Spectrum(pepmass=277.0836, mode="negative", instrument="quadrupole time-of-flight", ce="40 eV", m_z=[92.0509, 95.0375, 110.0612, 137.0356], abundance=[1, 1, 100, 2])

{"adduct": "[M-H]-", "formula": "C13H14N2O5", "fragments": "110.0612 C6H8NO-", "rdbe": "8", "smiles": "CC(C)c1cc(C(=O)NCc2ccc(C(=O)O)o2)no1"}
